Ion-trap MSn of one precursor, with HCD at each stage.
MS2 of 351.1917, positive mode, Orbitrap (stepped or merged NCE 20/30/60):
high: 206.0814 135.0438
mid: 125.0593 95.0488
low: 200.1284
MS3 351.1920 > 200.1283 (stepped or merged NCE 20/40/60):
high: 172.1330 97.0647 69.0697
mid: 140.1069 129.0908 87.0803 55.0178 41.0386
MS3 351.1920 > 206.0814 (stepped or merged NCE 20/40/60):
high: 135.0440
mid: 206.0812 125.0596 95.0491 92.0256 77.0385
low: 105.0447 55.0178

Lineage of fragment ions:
C18H27N2O5+ -(C8H9NO2)-> C10H18NO3+
C18H27N2O5+ -(C7H15NO2)-> C11H12NO3+
Precursor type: [M+H]+
Neutral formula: C18H26N2O5
What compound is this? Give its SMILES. COC(=O)C(CC(C)C)NC(=O)CCNC(=O)c1ccc(OC)cc1
